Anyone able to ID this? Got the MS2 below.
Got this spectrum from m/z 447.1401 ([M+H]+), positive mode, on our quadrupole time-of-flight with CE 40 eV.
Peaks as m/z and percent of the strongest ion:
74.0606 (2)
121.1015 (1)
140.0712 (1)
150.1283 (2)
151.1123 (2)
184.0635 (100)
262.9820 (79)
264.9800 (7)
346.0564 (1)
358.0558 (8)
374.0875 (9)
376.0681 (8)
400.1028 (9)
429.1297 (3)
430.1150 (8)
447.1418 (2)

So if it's [M+H]+, the molecule itself is 447.1401 - 1.0073 = 446.1328 Da.
The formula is C21H27BrN4O2 (+2.4 ppm, RDBE 10).
Observed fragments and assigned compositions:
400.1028 C20H23BrN3O+, loss of CH5NO
376.0681 C17H19BrN3O2+, loss of C4H9N
374.0875 C18H21BrN3O+, loss of C3H7NO
262.9820 C11H8BrN2O+, loss of C10H20N2O
184.0635 C11H8N2O+, loss of C10H20BrN2O
Bond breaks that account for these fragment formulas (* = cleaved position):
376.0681 *OC(*)C1CCCN(C(=O)c2cc(C)n(-c3ccc(Br)cc3)n2)C1
374.0875 *CC(*)C1CCCN(C(=O)c2cc(C)n(-c3ccc(Br)cc3)n2)C1
262.9820 *C(=O)c1cc(C)n(-c2ccc(Br)cc2)n1
184.0635 *C(=O)c1cc(C)n(-c2ccc(*)cc2)n1
Identification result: 2-{1-[1-(4-bromophenyl)-5-methyl-1H-pyrazole-3-carbonyl]piperidin-3-yl}oxan-4-amine (C21H27BrN4O2) with SMILES Cc1cc(C(=O)N2CCCC(C3CC(N)CCO3)C2)nn1-c1ccc(Br)cc1.
